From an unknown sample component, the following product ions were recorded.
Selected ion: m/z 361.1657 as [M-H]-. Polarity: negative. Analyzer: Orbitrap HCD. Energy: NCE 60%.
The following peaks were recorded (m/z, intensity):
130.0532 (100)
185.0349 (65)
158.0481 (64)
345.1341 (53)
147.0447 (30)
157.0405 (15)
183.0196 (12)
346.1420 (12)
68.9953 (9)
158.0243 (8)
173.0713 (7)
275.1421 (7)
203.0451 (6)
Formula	C21H22N4O2
Name	Melk-ti
Smiles	COc1cc(-c2cn[nH]c2)ccc1C(=O)Nc1ccc2c(c1)CCNCC2
